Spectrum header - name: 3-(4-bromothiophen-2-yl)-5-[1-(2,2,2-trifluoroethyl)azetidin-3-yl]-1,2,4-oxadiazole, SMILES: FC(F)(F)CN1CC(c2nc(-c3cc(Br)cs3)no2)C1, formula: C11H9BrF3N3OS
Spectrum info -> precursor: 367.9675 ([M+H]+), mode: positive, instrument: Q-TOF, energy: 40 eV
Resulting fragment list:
112.0376 100 "C3H5F3N+"; 92.0316 38 "C3H4F2N+"; 200.9125 23; 228.9077 10 "C6H2BrN2OS+";
214.9285 4; 110.0227 2 "C3H3F3N+"; 138.0525 2 "C5H7F3N+"
CCS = 178.0
